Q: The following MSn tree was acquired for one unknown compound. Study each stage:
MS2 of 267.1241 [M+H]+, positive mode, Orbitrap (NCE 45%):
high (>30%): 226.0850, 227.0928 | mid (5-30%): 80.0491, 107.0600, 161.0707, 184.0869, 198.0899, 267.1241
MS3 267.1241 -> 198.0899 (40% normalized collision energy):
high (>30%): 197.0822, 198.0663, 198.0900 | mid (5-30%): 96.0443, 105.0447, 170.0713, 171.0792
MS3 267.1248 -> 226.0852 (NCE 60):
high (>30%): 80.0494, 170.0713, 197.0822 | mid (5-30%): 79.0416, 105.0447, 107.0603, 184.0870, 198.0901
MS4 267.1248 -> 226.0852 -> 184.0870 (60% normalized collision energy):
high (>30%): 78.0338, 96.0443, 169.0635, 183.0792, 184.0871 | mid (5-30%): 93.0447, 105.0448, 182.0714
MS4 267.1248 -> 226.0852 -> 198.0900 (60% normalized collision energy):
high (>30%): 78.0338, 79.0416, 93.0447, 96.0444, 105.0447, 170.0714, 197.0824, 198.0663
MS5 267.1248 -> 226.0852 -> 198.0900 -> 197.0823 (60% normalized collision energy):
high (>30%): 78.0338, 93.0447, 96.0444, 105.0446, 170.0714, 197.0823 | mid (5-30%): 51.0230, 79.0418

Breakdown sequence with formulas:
C15H15N4O+ -(C4H5O)-> C11H10N4+
C15H15N4O+ -(C3H5)-> C12H10N4O+ -(CNO)-> C11H10N3+
C15H15N4O+ -(C3H5)-> C12H10N4O+ -(CO)-> C11H10N4+ -(H)-> C11H9N4+
1. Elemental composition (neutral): C15H14N4O
2. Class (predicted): Amines
3. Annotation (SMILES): Cc1ccnc2c1NC(=O)c1cccnc1N2C1CC1
4. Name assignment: 2-cyclopropyl-7-methyl-2,4,9,15-tetrazatricyclo[9.4.0.03,8]pentadeca-1(15),3(8),4,6,9,11,13-heptaen-10-ol
5. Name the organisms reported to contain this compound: Stachybotrys chartarum, Corynandra viscosa
